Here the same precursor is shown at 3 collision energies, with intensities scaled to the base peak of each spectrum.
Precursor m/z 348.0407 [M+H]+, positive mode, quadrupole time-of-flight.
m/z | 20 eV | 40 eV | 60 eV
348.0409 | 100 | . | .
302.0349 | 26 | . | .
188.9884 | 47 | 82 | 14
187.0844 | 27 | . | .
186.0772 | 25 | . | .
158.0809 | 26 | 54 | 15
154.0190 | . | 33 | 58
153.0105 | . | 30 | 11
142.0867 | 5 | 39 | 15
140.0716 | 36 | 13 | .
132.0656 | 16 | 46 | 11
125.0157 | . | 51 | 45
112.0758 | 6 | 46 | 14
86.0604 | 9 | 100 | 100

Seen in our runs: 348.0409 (C14H16Cl2NO5+) tops the low-energy scan, 86.0604 (C4H8NO+) tops the high-energy scan.
Q: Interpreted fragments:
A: 302.0349 C13H14Cl2NO3+, 188.9884 C8H7Cl2O+, 187.0844 C8H13NO4+, 186.0772 C8H12NO4+, 158.0809 C7H12NO3+, 153.0105 C8H6ClO+, 142.0867 C7H12NO2+, 140.0716 C7H10NO2+
Q: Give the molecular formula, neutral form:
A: C14H15Cl2NO5
Q: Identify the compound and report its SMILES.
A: CC(Oc1cccc(Cl)c1Cl)C(=O)N1CCOC(C(=O)O)C1
